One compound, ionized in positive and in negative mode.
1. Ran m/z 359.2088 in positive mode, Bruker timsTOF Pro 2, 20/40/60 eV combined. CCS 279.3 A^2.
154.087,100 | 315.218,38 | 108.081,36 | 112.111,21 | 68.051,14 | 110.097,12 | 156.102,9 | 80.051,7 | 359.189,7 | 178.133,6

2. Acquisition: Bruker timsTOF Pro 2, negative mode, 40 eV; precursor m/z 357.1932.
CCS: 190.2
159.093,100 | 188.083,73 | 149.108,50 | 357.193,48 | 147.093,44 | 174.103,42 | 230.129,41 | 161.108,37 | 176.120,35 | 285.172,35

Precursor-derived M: 358.2015 from 359.2088 as [M+H]+; 358.2005 from 357.1932 as [M-H]-.
FORMULA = C19H26N4O3
FRAGMENTS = from the [M+H]+ precursor, 315.218 C18H27N4O+, 154.087 C8H12NO2+, 112.111 C7H14N+, 108.081 C7H10N+, 68.051 C4H6N+
SMILES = CC(C)c1ncc2c(n1)CCN(C(=O)C1CCC(C(=O)O)N1C1CC1)C2
